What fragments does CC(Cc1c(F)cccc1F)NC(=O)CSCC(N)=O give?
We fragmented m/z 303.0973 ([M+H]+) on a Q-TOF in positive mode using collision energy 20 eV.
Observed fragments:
104.017 Th, 114
127.036 Th, 89
132.012 Th, 25
155.067 Th, 87
172.094 Th, 61
184.094 Th, 28
258.076 Th, 1000
286.071 Th, 198
303.099 Th, 32
